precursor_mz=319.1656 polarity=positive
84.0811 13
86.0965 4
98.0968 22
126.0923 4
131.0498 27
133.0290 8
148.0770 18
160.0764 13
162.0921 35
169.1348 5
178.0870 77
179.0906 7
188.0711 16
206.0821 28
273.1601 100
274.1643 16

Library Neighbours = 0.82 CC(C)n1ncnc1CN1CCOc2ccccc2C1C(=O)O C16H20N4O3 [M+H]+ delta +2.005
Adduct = [M+H]+
Formula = C17H22N2O4
Smiles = c1ccc2c(c1)C(C(=O)O)N(CC(=O)N1CCCCC1)CCO2
Instrument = Bruker timsTOF Pro 2
Collision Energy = 40 eV
Ccs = 175.0
